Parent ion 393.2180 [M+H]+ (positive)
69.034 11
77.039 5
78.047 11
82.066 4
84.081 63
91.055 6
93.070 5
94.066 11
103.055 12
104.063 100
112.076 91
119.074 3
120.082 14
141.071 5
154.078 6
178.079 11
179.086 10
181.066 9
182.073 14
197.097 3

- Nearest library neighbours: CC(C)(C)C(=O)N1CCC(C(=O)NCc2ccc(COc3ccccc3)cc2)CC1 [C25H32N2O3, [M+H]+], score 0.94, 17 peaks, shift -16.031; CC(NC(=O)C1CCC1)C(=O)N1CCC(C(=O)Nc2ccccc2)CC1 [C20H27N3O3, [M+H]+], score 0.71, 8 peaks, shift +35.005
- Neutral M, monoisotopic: 392.2100
- Which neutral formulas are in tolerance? C24H28N2O3 (+1.9 ppm), C18H30F2N2O5 (-4.0 ppm), C15H33N6O2PS (-4.1 ppm), C21H38Cl2S (+9.2 ppm), C16H29FN4O6 (+9.2 ppm); 64 CHNOPSFCl formulas within 10 ppm
- Which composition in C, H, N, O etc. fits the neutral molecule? C24H28N2O3
- Identify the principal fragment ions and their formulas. 182.073 C13H10O+, 120.082 C8H10N+, 112.076 C6H10NO+, 104.063 C8H8+, 84.081 C5H10N+
- Which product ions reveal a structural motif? 84.081 = tetrahydropyridinium (piperidine type)
- SMILES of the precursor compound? O=C(NCc1ccc(COc2ccccc2)cc1)C1CCN(C(=O)C2CC2)CC1
- Instrument: Bruker timsTOF Pro 2
- CE: 60 eV
- CCS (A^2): 187.4
